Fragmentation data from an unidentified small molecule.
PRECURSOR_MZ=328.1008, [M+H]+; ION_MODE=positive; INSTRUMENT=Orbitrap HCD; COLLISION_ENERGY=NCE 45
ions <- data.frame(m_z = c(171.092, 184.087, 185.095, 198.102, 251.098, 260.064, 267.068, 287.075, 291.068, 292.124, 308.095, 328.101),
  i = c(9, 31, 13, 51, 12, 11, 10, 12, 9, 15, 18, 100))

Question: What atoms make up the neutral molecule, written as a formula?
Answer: C18H15ClFN3
Question: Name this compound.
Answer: 5-(2-chloro-6-fluorophenyl)-2,9-dimethyl-5,6-dihydropyrazolo[1,5-c]quinazoline
Question: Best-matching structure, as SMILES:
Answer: c1cc2c(cc1C)-c1cc(C)nn1C(c1c(F)cccc1Cl)N2
